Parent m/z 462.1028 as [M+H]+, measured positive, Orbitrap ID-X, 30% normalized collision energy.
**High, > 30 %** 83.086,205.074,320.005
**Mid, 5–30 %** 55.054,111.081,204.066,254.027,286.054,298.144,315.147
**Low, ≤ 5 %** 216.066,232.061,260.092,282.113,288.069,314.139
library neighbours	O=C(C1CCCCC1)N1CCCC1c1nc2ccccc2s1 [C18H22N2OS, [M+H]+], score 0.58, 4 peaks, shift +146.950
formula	C22H23NO6S2
fragments	320.005 C14H10NO4S2+, 315.147 C18H21NO4+, 298.144 C18H20NO3+, 205.074 C11H11NO3+, 204.066 C11H10NO3+, 111.081 C7H11O+, 83.086 C6H11+, 55.054 C4H7+
smiles	COC(=O)c1c(C)oc2ccc(N(C(=O)C3CCCCC3)S(=O)(=O)c3cccs3)cc12
